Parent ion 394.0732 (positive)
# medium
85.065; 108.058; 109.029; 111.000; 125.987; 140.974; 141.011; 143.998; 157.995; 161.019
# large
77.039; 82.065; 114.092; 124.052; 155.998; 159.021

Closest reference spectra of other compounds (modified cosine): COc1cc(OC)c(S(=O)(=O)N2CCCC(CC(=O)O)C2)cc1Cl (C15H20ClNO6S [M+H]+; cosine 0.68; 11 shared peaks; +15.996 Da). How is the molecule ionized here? [M+H]+. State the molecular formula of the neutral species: C15H20ClNO7S. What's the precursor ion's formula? C15H21ClNO7S+. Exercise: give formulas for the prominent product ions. 159.021 C7H8ClO2+; 114.092 C6H12NO+; 111.000 C6H4Cl+; 82.065 C5H8N+; 77.039 C6H5+. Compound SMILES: COCC1(C(=O)O)CCCN1S(=O)(=O)c1cc(Cl)c(OC)cc1OC. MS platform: Bruker timsTOF Pro 2. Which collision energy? 60 eV. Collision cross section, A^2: 178.9.
